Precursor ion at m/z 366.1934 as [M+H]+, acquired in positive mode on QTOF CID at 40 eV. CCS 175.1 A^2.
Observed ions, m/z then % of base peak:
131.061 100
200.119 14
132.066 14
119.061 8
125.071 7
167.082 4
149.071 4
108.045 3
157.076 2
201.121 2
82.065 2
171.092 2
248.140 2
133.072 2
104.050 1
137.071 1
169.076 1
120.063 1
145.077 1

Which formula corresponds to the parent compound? C20H23N5O2. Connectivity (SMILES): CC(=O)NCc1cc(OC2CCN(Cc3cccc4nccn34)C2)ccn1. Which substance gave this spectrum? N-[(4-{[1-({imidazo[1,2-a]pyridin-5-yl}methyl)pyrrolidin-3-yl]oxy}pyridin-2-yl)methyl]acetamide.
